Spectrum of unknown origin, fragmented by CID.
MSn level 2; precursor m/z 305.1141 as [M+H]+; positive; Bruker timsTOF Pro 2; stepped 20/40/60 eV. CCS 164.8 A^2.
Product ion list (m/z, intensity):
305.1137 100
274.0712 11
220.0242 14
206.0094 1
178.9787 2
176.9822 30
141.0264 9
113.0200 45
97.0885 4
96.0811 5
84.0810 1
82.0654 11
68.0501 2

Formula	C13H18F2N2O2S
Smiles	CNCC1CCCN(S(=O)(=O)c2ccc(F)c(F)c2)C1
